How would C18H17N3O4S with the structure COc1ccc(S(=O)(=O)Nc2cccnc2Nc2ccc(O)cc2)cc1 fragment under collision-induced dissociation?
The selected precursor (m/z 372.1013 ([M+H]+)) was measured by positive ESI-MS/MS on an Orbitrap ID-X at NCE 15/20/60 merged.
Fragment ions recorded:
58.0649;999,188.0527;768,205.0794;589,200.0817;557,157.1333;454,201.0895;382,185.1284;243,372.1012;161,138.0912;145,173.0292;95,95.0852;92,170.1175;85,189.0561;55,110.0963;52,120.0805;48,154.1224;47,67.0540;39
